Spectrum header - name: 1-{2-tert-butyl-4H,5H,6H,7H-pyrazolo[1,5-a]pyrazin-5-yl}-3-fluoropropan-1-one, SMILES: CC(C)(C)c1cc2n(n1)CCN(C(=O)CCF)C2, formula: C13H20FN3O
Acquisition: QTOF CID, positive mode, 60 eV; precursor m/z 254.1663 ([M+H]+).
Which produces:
1) 77.039 (30)
2) 81.045 (19) C4H5N2+
3) 91.055 (9)
4) 93.070 (9)
5) 94.053 (11)
6) 94.066 (5)
7) 95.061 (12) C5H7N2+
8) 107.061 (68)
9) 121.077 (31)
10) 122.085 (100)
11) 135.092 (10) C8H11N2+
12) 137.108 (45)
Collision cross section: 159.8
